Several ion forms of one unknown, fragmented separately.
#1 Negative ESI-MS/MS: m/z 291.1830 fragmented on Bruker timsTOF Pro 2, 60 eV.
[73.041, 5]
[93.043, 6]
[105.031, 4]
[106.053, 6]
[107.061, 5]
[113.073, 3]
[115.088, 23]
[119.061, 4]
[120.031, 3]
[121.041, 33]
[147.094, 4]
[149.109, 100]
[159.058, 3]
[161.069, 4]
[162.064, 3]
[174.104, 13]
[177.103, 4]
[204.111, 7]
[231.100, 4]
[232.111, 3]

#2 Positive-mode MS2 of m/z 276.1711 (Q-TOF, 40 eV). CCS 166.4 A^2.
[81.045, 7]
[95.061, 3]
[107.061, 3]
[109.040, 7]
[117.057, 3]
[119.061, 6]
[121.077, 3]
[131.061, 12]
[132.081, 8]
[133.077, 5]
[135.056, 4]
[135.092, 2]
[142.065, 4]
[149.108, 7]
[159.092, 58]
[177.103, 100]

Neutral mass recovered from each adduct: 292.1903 from 291.1830 as [M-H]-, 292.1904 from 276.1711 as [M+H-NH3]+.
- Write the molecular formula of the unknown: C15H24N4O2
- Formula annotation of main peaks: from the [M+H-NH3]+ precursor, 177.103 C10H13N2O+; 159.092 C10H11N2+; 149.108 C9H13N2+; 132.081 C9H10N+; 131.061 C8H7N2+
- Compound: 2-[1-(3-cyclohexyl-1H-pyrazol-4-yl)-N-(propan-2-yl)formamido]acetamide
- SMILES: CC(C)N(CC(N)=O)C(=O)c1c[nH]nc1C1CCCCC1
